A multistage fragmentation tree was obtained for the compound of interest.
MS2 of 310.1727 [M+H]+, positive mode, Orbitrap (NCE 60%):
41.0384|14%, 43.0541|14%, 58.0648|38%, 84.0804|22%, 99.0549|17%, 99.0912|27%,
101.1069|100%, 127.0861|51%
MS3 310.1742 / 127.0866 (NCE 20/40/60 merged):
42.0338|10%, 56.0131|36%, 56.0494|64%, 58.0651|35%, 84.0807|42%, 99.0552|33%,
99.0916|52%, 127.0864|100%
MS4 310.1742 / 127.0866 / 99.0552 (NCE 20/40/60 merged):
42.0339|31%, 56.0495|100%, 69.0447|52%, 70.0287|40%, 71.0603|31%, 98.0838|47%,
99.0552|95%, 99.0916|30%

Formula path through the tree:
C13H23F3N3O2+, minus C7H12F3NO gives C6H11N2O+, minus C2H4 gives C4H7N2O+
Formula: C13H22F3N3O2
Smiles: CC(C)C(=O)N1CCCN(C(=O)NC(C)C(F)(F)F)CC1
